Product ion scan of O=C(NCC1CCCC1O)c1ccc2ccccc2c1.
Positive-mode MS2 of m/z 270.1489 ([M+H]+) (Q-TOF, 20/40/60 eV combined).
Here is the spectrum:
ion at 155.0504, 100; ion at 127.0552, 71; ion at 252.1390, 13; ion at 129.0706, 3; ion at 126.0472, 2; ion at 77.0394, 2
CCS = 240.0
